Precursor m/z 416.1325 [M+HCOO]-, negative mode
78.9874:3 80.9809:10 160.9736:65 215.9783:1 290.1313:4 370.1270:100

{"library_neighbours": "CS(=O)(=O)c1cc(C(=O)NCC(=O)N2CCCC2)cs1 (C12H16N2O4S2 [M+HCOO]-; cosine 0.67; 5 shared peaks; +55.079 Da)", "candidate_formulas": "C16H17N7O4 (+0.3 ppm), C14H25ClF2N3O2P (+0.5 ppm), C16H25N3O3S2 (+1.5 ppm), C13H23F6NO2S (-2.9 ppm), C15H30ClNO3S2 (-3.4 ppm); 87 CHNOPSFCl formulas within 10 ppm", "formula": "C16H25N3O3S2", "fragments": "370.1270 C16H24N3O3S2-, 290.1313 C15H20N3OS-, 160.9736 C5H5O2S2-, 80.9809 C4HS-", "groups": "sulfone; tertiary amine; urea; pyrrolidine; thiophene", "smiles": "CC1C(N2CCCC2)CCN1C(=O)NCc1ccc(S(C)(=O)=O)s1", "instrument": "Bruker timsTOF Pro 2", "collision_energy": "20/40/60 eV combined", "ccs": "201.6"}
